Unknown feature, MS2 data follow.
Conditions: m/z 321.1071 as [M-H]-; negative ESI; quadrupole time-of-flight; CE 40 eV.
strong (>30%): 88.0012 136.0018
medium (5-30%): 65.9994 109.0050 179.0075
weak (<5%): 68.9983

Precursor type [M-H]-; M(neutral) = 321.1071 + 1.0073 = 322.1144 Da.
Formula: C13H17F3N2O4, +1.0 ppm, RDBE 5 (one of 58 candidates at 10 ppm).
My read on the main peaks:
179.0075 C5H2F3N2O2-, loss of C8H14O2
136.0018 C4HF3NO-, loss of C9H15NO3
The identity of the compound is CC(C)CC(CNC(=O)c1ncoc1C(F)(F)F)CC(=O)O, formula C13H17F3N2O4.
